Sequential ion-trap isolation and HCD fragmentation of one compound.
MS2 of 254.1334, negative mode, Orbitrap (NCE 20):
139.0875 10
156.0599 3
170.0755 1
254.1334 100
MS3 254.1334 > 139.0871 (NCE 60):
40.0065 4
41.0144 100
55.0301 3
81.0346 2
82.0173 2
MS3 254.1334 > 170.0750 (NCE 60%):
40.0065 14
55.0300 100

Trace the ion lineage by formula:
C12H20N3OS- -(C5H8O)-> C7H12N3S-
{"adduct": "[M-H]-", "formula": "C12H21N3OS", "smiles": "CC(C)(C)c1nsc(NCC2(O)CCCC2)n1"}
